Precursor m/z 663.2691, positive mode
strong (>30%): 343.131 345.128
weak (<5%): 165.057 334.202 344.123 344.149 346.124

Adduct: [2M+Na]+
Formula: C16H21ClN4O
Name: 1-(3-chlorophenyl)-4-{[5-(propan-2-yl)-1,3,4-oxadiazol-2-yl]methyl}piperazine
Smiles: CC(C)c1nnc(CN2CCN(c3cccc(Cl)c3)CC2)o1
Instrument: Bruker timsTOF Pro 2
Collision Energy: 20/40/60 eV combined
Ccs: 243.8
